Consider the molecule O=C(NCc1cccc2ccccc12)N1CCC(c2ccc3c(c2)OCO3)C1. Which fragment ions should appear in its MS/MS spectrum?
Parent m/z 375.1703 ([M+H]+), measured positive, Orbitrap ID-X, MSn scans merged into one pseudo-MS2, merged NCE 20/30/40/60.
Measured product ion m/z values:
65.0385 <62>[C5H5+]  91.0541 <30>[C7H7+]  115.0541 <73>[C9H7+]  117.0697 <86>[C9H9+]  141.0697 <100>[C11H9+]  149.0232 <88>  218.0813 <71>[C12H12NO3+]  375.1703 <33>[C23H23N2O3+]
